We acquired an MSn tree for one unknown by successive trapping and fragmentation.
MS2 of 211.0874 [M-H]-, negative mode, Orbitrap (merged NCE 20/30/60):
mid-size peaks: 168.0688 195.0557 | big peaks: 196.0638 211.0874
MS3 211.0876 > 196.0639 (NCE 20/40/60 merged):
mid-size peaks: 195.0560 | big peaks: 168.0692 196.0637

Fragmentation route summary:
C13H11N2O- -(CH3)-> C12H8N2O-
{"formula": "C13H12N2O", "class": "Harmala alkaloids", "np_class": "Alkaloids / Tryptophan alkaloids", "smiles": "COc1ccc2c(c1)[nH]c1c(C)nccc12", "name": "Harmine"}
